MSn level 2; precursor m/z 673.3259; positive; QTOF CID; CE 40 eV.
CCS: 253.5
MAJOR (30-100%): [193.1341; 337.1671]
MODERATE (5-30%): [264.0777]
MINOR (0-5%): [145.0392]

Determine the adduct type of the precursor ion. [2M+H]+
Calc. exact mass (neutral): 336.1586
Identify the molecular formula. C19H20N4O2
Identify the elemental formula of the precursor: C38H41N8O4+
Label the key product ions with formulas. 337.1671 C19H21N4O2+, 264.0777 C15H10N3O2+, 193.1341 C11H17N2O+
Unsaturation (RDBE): 12
Groups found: amide; benzene ring; pyrazole
Predicted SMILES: CCN(CC)C(=O)c1cccc(NC(=O)c2n[nH]c3ccccc23)c1
